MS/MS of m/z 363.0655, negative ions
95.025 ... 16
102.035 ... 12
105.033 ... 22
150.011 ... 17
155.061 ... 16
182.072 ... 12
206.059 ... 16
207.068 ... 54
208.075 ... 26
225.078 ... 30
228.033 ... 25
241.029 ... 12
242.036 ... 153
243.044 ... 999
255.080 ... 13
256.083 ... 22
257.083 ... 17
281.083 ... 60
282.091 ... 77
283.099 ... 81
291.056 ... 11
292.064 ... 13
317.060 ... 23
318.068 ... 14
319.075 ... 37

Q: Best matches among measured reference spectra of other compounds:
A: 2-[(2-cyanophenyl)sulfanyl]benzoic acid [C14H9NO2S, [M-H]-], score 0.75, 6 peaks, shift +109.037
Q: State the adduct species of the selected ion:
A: [M-H]-
Q: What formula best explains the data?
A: C19H13ClN4O2
Q: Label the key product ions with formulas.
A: 283.099 C18H11N4-, 282.091 C18H10N4-, 281.083 C18H9N4-, 243.044 C12H8ClN4-, 207.068 C12H7N4-
Q: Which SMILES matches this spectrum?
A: c12cnccn1c(Nc1cccc(C(=O)O)c1)c(-c1cccc(Cl)c1)n2
Q: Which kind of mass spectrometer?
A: Orbitrap ID-X
Q: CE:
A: NCE 60%
